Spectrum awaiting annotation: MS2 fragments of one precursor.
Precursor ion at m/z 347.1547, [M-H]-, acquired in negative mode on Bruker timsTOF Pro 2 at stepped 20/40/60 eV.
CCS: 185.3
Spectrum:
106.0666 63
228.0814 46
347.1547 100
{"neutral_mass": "348.1620", "precursor_ion": "C17H23N4O2S-", "fragments": "228.0814 C9H14N3O2S-, 106.0666 C7H8N-", "formula": "C17H24N4O2S", "rdbe": "8", "groups": "sulfonamide; pyridine; pyrazole", "smiles": "Cc1cccnc1CCNS(=O)(=O)c1cn(C)nc1C1CCCC1"}
